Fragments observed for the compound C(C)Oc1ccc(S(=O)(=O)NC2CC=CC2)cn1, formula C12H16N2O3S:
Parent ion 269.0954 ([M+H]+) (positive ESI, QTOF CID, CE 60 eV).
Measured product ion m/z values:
big peaks (> 30 %):
78.034 [C5H4N+] 95.037 [C5H5NO+]
mid-size peaks (5–30 %):
66.034 [C4H4N+] 77.026 [C5H3N+] 79.981 [H2NO2S+] 94.029 [C5H4NO+] 157.007 [C5H5N2O2S+] 175.018 [C5H7N2O3S+]
CCS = 162.9
